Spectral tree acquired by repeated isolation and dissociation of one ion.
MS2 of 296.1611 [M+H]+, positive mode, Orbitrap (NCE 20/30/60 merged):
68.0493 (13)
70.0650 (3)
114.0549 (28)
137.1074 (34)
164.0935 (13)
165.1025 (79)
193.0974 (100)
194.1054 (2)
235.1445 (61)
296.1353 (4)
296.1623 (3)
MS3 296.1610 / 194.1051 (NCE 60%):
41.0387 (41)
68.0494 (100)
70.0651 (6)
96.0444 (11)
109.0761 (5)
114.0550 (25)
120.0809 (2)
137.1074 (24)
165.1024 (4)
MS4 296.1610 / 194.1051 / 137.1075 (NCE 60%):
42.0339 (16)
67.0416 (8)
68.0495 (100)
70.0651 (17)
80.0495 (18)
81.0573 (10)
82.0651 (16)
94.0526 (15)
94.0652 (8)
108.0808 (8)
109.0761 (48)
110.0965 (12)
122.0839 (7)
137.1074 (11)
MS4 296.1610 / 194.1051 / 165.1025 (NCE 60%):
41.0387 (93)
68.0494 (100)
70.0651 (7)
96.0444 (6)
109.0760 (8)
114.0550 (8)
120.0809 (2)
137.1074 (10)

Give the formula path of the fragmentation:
C14H22N3O4+, minus C4H8NO2 gives C10H14N2O2+, minus C2HO2 gives C8H13N2+
C14H22N3O4+, minus C4H8NO2 gives C10H14N2O2+, minus CHO gives C9H13N2O+
Question: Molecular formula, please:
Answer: C14H21N3O4
Question: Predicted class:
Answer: Amino acids, peptides, and analogues
Question: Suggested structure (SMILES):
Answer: CC(CC12CCCN1C(=O)C1CCCN1C2=O)OC(N)=O
Question: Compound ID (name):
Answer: 1-(5,10-dioxo-2,3,5a,6,7,8-hexahydro-1H-dipyrrolo[1,2-d:1',2'-f]pyrazin-10a-yl)propan-2-yl carbamate
